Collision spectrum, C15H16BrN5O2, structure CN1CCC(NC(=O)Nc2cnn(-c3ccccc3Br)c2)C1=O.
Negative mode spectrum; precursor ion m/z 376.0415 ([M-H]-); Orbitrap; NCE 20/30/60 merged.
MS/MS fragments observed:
strong (>30%): 78.9183 139.0508
medium (5-30%): 44.9977 235.9823 296.0135 338.0064 376.0413
weak (<5%): 58.0294 111.0560 208.9712
